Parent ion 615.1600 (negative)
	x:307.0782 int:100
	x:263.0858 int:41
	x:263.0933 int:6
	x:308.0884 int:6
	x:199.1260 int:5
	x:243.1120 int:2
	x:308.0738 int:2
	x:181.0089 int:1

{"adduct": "[2M-H]-", "neutral_mass": "308.0831", "formula": "C14H16N2O4S", "precursor_ion": "C28H31N4O8S2-", "fragments": "263.0858 C13H15N2O2S-", "rdbe": "8", "smiles": "N#Cc1ccccc1S(=O)(=O)N1CCCC1CCC(=O)O", "instrument": "Bruker timsTOF Pro 2", "collision_energy": "40 eV", "ccs": "228.9"}
